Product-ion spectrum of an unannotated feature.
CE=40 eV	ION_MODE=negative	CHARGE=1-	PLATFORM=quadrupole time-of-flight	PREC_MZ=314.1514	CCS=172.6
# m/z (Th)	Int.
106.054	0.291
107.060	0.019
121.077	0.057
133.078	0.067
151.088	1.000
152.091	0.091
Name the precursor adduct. [M-H]-
Precursor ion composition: C17H20N3O3-
Which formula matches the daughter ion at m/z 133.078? C8H9N2-
Neutral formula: C17H21N3O3
Which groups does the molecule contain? amide, alcohol, benzene ring, pyrazole
Deduced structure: O=C(NCc1cccc(CO)c1)C1CCCOC1c1cn[nH]c1
